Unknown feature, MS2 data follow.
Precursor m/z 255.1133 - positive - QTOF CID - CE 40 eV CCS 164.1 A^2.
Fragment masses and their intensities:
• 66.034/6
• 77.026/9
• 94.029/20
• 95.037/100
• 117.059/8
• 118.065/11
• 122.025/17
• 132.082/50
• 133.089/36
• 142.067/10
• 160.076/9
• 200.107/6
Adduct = [M+H]+
Neutral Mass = 254.1055
Fragments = 142.067 C10H8N+, 133.089 C9H11N+, 132.082 C9H10N+, 122.025 C6H4NO2+, 118.065 C8H8N+, 95.037 C5H5NO+, 94.029 C5H4NO+, 77.026 C5H3N+
Formula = C15H14N2O2
Smiles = Cc1cccc2c1CCN2C(=O)c1cc[nH]c(=O)c1
